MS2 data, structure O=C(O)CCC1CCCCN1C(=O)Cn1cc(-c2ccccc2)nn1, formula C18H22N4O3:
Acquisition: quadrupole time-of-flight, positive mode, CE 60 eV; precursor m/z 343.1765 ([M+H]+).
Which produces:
>30%: m/z 84.081 [C5H10N+],95.085 [C7H11+],98.097 [C6H12N+],110.097 [C7H12N+],138.091 [C8H12NO+],140.107 [C8H14NO+],151.039 [C8H7O3+],152.043
CCS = 184.1
